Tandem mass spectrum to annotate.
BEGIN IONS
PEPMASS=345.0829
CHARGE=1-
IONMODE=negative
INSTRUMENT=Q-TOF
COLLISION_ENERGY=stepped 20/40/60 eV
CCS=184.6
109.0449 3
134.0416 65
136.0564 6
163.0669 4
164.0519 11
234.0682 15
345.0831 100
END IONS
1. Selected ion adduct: [M-H]-
2. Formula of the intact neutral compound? C16H15FN4O2S
3. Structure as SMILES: Cc1cc(F)ccc1-n1cc(O)c(C(=O)NCCc2cscn2)n1
